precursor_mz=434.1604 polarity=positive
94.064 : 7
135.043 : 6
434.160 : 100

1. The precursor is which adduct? [M+Na]+
2. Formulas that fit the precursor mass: C20H29NO6S (-0.9 ppm), C10H25ClF3N9O3 (-2.2 ppm), C13H29N7O4S2 (-2.6 ppm); 57 CHNOPSFCl formulas within 5 ppm
3. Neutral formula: C20H29NO6S
4. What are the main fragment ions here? 135.043 C8H7O2+; 94.064 C6H8N+
5. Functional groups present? ester, methoxy, sulfonamide, benzene ring, piperidine
6. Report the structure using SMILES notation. COC(=O)C1CCN(S(=O)(=O)CCCOc2cccc3c2OC(C)(C)C3)CC1
7. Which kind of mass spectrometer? Orbitrap ID-X
8. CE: NCE 20%
